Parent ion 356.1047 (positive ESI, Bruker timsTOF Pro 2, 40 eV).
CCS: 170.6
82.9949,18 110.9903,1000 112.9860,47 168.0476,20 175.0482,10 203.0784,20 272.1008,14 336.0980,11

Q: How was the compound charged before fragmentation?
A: [M+H]+
Q: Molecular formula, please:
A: C16H16F3N3OS
Q: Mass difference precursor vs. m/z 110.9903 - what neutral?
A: C11H14F3N3
Q: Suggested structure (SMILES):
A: O=C(c1cccs1)N1CCCN(c2ccc(C(F)(F)F)cn2)CC1
